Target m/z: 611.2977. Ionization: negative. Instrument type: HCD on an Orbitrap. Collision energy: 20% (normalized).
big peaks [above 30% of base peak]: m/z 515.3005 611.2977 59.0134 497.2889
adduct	[M+Cl]-
formula	C32H48O9
fragments	515.3005 C30H43O7-; 59.0134 C2H3O2-
class	Steroid lactones
np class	Terpenoids; Steroids; Cardenolides
smiles	COC1CC(OC2CCC3(C)C(CCC4C3CCC3(C)C(C5=CC(=O)OC5)C(OC(C)=O)CC43O)C2)OC(C)C1O
name	Oleandrin
main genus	Nerium
